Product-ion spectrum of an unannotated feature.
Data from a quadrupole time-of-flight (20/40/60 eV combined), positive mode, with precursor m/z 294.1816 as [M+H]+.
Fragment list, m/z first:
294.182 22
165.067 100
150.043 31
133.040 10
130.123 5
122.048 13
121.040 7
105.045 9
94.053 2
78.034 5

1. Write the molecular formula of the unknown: C15H23N3O3
2. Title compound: N-(6-methoxy-2-methylpyridin-3-yl)-2,2,6-trimethylmorpholine-4-carboxamide
3. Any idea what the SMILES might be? COc1ccc(NC(=O)N2CC(C)OC(C)(C)C2)c(C)n1
